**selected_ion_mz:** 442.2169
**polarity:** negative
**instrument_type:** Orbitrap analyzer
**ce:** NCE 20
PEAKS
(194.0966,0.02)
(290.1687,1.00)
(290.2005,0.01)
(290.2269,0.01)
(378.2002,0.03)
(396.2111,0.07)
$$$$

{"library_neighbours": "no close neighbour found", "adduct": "[M+HCOO]-", "candidate_formulas": "C23H31N3OS (-0.2 ppm), C18H34F2NO4P (-1.6 ppm), C20H29F2N3O3 (+2.5 ppm), C20H32FN3O2S (-3.1 ppm); 29 CHNOPSFCl formulas within 5 ppm", "formula": "C23H31N3OS", "precursor_ion": "C24H32N3O3S-", "fragments": "396.2111 C23H30N3OS-; 378.2002 C23H28N3S-; 290.1687 C16H24N3S-", "smiles": "CN(C)C1CCCCC1NC(=S)NC(c1ccccc1)C(O)c1ccccc1"}
